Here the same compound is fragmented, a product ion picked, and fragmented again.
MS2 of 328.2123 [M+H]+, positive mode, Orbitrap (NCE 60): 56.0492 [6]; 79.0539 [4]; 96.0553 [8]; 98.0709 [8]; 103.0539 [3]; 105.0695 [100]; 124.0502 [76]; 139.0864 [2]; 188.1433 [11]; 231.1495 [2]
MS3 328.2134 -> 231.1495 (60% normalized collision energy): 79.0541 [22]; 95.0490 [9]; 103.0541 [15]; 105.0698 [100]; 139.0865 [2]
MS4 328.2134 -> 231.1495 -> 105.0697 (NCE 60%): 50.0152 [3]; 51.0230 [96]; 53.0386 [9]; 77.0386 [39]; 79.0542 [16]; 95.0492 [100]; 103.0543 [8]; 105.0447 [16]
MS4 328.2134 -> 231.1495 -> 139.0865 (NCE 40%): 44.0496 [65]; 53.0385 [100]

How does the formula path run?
C18H26N5O+ -(C4H7N3)-> C14H19N2O+ -(C6H10N2O)-> C8H9+
C18H26N5O+ -(C4H7N3)-> C14H19N2O+ -(C7H8)-> C7H11N2O+
- Determine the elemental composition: C18H25N5O
- What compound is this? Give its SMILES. c1cccc(CCN2CCC(NC(=O)Nc3ccn(C)n3)CC2)c1
